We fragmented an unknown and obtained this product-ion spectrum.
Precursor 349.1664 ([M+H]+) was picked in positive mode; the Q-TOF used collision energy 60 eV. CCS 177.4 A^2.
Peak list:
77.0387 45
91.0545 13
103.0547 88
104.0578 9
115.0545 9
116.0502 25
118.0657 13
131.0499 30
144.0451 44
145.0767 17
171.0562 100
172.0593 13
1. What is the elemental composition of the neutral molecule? C20H20N4O2
2. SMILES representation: CNC(=O)c1cccc(CCNC(=O)c2c[nH]nc2-c2ccccc2)c1
